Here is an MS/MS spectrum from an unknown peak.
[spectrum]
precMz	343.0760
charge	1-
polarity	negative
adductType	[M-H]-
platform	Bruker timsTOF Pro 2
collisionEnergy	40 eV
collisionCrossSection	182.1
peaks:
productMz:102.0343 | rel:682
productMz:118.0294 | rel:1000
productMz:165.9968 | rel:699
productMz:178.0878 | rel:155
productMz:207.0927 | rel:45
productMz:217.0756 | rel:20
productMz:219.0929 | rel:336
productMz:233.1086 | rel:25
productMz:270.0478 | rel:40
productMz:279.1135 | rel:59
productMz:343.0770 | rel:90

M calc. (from [M-H]-): 343.0760 + 1.0073 = 344.0833 Da
Of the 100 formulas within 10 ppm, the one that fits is C17H16N2O4S (+0.6 ppm, RDBE 11).
Peak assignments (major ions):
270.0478 C14H10N2O2S-, loss of C3H5O2
178.0878 C10H12NO2-, loss of C7H3NO2S
165.9968 C7H4NO2S-, loss of C10H11NO2
102.0343 C7H4N-, loss of C10H11NO4S
Bond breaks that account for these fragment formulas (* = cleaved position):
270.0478 *Cc1ccc(NS(=O)(=O)c2ccc(C#N)cc2)cc1
178.0878 *Nc1ccc(CCCC(=O)O)cc1
165.9968 *S(=O)(=O)c1ccc(C#N)cc1
102.0343 *c1ccc(C#N)cc1
What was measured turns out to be N#Cc1ccc(S(=O)(=O)Nc2ccc(CCCC(=O)O)cc2)cc1, i.e. C17H16N2O4S.
